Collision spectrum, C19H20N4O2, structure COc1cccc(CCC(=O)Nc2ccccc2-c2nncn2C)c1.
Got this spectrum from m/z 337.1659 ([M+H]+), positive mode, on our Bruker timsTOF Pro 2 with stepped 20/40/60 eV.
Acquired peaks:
92.0494 (23), 107.0605 (22), 118.0526 (23), 121.0651 (28), 133.0640 (64), 134.0713 (58), 135.0795 (28), 148.0875 (65), 160.0746 (36), 175.0985 (999), 337.1662 (53)
